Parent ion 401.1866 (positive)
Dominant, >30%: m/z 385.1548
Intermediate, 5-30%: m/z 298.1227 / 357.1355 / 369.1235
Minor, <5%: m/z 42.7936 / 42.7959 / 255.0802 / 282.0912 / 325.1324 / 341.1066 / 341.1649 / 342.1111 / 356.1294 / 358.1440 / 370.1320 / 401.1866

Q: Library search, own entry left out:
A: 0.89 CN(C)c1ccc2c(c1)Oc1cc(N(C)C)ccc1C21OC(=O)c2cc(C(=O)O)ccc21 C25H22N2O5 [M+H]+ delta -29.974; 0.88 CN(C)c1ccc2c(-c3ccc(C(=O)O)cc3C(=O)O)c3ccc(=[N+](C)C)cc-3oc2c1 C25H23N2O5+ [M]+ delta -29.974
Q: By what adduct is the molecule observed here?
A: [M]+
Q: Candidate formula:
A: C25H25N2O3+
Q: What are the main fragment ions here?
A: 385.1548 C24H21N2O3+, 358.1440 C23H20NO3+, 357.1355 C23H19NO3+, 298.1227 C21H16NO+
Q: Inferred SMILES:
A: c12ccc(N(C)C)cc1oc1cc(=[N+](C)C)ccc-1c2-c1ccccc1C(=O)OC
Q: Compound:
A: TMRM
Q: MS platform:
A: Orbitrap ID-X
Q: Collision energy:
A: NCE 75%
